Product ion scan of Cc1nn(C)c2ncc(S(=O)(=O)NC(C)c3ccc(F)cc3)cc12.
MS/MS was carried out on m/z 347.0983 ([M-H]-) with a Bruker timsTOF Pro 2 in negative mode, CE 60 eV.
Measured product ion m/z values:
Abundant: [146.073]
Less abundant: [178.008]
Low abundance: [95.030, 192.023]
CCS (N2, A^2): 177.9
